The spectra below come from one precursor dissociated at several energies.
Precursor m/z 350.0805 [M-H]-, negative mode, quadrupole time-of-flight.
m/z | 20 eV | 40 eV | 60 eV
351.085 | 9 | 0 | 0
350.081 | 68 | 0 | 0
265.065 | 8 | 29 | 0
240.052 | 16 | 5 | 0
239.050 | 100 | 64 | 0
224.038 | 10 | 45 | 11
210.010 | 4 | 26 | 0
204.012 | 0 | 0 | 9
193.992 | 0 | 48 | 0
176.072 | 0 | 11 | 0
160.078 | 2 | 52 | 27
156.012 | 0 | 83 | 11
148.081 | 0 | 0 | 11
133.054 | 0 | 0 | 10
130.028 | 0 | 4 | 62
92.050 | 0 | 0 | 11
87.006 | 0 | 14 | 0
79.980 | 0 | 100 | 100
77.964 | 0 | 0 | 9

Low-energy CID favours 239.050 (C10H11N2O3S-), whereas high-energy CID favours 79.980 (H2NO2S-).
Annotate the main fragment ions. 265.065 C12H13N2O3S-, 239.050 C10H11N2O3S-, 224.038 C10H10NO3S-, 210.010 C8H6N2O3S-, 193.992 C8H4NO3S-, 160.078 C10H10NO-, 156.012 C6H6NO2S-, 133.054 C8H7NO-. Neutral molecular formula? C15H17N3O5S. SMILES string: CN1C(=O)CC(NS(=O)(=O)c2cccc(C(=O)NC3CC3)c2)C1=O.
